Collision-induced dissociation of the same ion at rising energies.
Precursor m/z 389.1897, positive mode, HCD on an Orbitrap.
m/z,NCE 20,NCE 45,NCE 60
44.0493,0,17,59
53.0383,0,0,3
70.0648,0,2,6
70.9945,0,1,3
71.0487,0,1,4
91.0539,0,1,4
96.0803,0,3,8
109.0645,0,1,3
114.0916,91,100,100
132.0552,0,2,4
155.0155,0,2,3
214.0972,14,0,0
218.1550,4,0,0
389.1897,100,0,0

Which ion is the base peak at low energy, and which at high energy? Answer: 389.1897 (C21H29N2O3S+) and 114.0916 (C6H12NO+), respectively.
1. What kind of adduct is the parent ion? [M+H]+
2. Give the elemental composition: C21H28N2O3S
3. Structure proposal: Cc1ccc(S(=O)(=O)NC(CCN2CCC(O)CC2)c2ccccc2)cc1
